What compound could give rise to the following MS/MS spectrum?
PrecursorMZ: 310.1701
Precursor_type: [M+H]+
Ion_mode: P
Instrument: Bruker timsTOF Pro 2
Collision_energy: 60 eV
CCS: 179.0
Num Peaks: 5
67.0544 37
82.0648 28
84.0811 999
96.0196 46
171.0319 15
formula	C14H23N5OS
smiles	CC1SCCN(C(=O)c2ncn(C3CCCNC3)n2)C1C
